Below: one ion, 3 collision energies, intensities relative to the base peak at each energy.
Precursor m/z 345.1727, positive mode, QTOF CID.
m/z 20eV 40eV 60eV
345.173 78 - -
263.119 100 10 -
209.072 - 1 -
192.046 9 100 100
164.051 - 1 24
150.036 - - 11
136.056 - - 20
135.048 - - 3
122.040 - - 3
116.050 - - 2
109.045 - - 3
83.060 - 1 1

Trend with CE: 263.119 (C14H16FN2O2+) dominant early, 192.046 (C10H7FNO2+) dominant late.
adduct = [M+H]+
fragments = 263.119 C14H16FN2O2+; 192.046 C10H7FNO2+; 164.051 C9H7FNO+; 150.036 C8H5FNO+; 136.056 C8H7FN+
formula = C18H21FN4O2
smiles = Cc1nccn1CC(C)CNC(=O)c1cc2c(cc1F)NC(=O)CC2
name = 7-fluoro-N-[2-methyl-3-(2-methyl-1H-imidazol-1-yl)propyl]-2-oxo-1,2,3,4-tetrahydroquinoline-6-carboxamide
